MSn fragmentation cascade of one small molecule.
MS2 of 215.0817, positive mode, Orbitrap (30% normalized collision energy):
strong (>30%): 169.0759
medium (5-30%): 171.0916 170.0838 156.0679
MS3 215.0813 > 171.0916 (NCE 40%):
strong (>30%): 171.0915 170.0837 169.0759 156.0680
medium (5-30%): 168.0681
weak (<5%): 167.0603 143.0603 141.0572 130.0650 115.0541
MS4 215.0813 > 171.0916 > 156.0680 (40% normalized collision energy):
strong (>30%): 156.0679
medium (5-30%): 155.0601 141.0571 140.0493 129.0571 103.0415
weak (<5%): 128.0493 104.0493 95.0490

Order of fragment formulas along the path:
C12H11N2O2+ -(CO2)-> C11H11N2+ -(CH3)-> C10H8N2+
adduct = [M+H]+
formula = C12H10N2O2
smiles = O=C(O)c1nc2ccccc2nc1C1CC1
